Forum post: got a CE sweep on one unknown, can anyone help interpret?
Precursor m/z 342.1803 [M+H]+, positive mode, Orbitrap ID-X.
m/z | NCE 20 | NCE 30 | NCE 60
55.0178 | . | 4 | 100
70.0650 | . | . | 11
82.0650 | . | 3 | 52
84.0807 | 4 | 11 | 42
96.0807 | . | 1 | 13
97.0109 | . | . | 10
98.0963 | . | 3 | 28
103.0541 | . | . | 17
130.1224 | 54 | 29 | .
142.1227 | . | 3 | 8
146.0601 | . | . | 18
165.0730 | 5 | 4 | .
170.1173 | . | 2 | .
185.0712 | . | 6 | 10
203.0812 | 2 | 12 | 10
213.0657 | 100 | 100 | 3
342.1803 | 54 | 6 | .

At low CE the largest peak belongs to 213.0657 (C12H9N2O2+); by high CE, 55.0178 (C3H3O+) is largest.
1. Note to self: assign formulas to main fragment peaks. 213.0657 C12H9N2O2+, 203.0812 C11H11N2O2+, 130.1224 C7H16NO+, 98.0963 C6H12N+, 96.0807 C6H10N+, 84.0807 C5H10N+, 82.0650 C5H8N+, 70.0650 C4H8N+
2. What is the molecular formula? C19H23N3O3
3. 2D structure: CCOC1CCCN(C(=O)Cn2cnc(-c3ccccc3)cc2=O)C1
